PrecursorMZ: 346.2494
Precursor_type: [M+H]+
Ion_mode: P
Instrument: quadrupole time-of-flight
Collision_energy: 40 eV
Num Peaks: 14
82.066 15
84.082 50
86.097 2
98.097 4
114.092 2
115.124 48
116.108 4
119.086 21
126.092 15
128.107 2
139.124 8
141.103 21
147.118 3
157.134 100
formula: C20H31N3O2
name: 3-[(1-acetylpyrrolidin-3-yl)methyl]-1-[1-(3,5-dimethylphenyl)propan-2-yl]-3-methylurea
smiles: C(=O)(NC(C)Cc1cc(C)cc(C)c1)N(C)CC1CCN(C(C)=O)C1
